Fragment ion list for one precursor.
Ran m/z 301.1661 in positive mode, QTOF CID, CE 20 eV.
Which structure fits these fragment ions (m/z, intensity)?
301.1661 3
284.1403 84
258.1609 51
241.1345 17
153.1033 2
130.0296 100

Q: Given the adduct [M+H]+, what is the neutral mass? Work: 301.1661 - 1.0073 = 300.1588 Da.
Searched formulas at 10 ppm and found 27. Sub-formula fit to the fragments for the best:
C8H22ClFN8O -0.3 ppm, 99%
C16H20N4O2 +0.7 ppm, 99%
C8H24N6O4S +2.8 ppm, 53%
C11H21ClN8 +3.5 ppm, 72%
Rather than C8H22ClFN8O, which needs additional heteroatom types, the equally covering C16H20N4O2 is selected (+0.7 ppm, RDBE 9).
Assign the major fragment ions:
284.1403 C16H18N3O2+, loss of ammonia (H3N)
258.1609 C15H20N3O+, loss of isocyanic acid (CHNO)
130.0296 C8H4NO+, loss of C8H17N3O
Structural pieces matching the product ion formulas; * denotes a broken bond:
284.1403 *CC1C(C)CCCN1C(=O)c1ccc(-c2ncon2)cc1
Pretty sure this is NCC1C(C)CCCN1C(=O)c1ccc(-c2ncon2)cc1 - formula checks out as C16H20N4O2.
